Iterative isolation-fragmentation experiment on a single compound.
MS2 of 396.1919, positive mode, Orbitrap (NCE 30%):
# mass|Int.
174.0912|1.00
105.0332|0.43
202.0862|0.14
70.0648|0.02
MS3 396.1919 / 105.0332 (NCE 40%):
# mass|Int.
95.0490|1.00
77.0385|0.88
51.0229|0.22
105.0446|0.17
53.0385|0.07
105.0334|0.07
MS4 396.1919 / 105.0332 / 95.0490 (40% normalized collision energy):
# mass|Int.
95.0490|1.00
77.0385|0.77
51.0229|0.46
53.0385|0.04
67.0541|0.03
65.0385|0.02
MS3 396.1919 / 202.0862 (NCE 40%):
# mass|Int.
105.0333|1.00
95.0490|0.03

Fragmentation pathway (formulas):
C22H26N3O4+, minus C15H21N3O3 gives C7H5O+
C22H26N3O4+, minus C10H14N2O2 gives C12H12NO2+
{"adduct": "[M+H]+", "formula": "C22H25N3O4", "smiles": "O=C(NC1CCN(C(=O)c2ccoc2)CC1)C1CCCN1C(=O)c1ccccc1"}
